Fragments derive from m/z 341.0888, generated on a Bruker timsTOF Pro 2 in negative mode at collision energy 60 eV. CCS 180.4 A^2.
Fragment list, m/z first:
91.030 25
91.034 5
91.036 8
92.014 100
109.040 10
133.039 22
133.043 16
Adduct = [M-H]-
Precursor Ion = C14H15F2N4O2S-
Fragments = 133.039 C7H5N2O-, 92.014 C5H2NO-, 91.030 C5H3N2-
Formula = C14H16F2N4O2S
Groups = urea, pyridine, thiazole
Smiles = CC(CNC(=O)Nc1cccc(OCC(F)F)n1)c1nccs1
